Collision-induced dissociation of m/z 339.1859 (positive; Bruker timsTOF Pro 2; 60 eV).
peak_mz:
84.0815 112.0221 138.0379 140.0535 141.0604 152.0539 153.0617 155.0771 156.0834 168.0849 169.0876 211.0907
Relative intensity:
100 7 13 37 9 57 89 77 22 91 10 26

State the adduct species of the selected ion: [M+H]+. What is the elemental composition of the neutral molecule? C16H26N4O2S. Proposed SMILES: CC(C)(C)c1csc(CCNC(=O)NC2CCCCNC2=O)n1.
